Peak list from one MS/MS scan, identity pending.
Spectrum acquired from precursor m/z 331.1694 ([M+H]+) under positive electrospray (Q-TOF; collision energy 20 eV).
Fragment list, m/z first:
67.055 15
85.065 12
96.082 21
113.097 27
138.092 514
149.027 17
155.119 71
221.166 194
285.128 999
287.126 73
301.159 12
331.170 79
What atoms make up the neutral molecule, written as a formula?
C15H26N2O4S
Structure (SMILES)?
CCOC1(CS(=O)(=O)NC(C)Cc2c(C)noc2C)CCC1
